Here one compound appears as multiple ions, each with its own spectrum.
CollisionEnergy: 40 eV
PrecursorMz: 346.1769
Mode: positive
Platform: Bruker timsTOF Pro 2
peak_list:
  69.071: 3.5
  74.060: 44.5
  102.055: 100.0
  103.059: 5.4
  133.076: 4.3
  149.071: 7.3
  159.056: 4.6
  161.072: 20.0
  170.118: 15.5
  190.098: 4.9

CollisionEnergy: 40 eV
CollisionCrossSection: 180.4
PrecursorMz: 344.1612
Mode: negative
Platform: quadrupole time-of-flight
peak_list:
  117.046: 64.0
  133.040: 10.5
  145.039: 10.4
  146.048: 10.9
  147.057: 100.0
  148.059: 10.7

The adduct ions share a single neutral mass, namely 345.1696 from 346.1769 as [M+H]+; 345.1685 from 344.1612 as [M-H]-.
Which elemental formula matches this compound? C18H23N3O4. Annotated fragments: from the [M+H]+ precursor, 170.118 C9H16NO2+; 161.072 C9H9N2O+; 149.071 C8H9N2O+; 102.055 C4H8NO2+; 74.060 C3H8NO+. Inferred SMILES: COC(=O)CN(CC(=O)N1CC(=O)Nc2ccccc21)C1CCCC1.
